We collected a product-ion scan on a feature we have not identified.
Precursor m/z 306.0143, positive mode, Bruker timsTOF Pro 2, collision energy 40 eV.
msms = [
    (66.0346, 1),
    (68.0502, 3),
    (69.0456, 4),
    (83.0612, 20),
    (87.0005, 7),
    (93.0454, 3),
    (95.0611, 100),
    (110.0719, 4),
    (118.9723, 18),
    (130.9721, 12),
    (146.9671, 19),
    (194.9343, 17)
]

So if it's [M+H]+, the molecule itself is 306.0143 - 1.0073 = 305.0070 Da.
Mass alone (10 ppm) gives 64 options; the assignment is C10H12ClN3O2S2, error +3.5 ppm, RDBE 6.
Consistent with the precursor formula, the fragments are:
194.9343 C5H4ClO2S2+, loss of C5H9N3
130.9721 C5H4ClS+, loss of C5H9N3O2S
118.9723 C4H4ClS+, loss of C6H9N3O2S
110.0719 C5H8N3+, loss of C5H5ClO2S2
95.0611 C5H7N2+, loss of C5H6ClNO2S2
83.0612 C4H7N2+, loss of C6H6ClNO2S2
69.0456 C3H5N2+, loss of C7H8ClNO2S2
So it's Cc1cc(S(=O)(=O)NCc2c[nH]nc2C)sc1Cl, which fits C10H12ClN3O2S2.
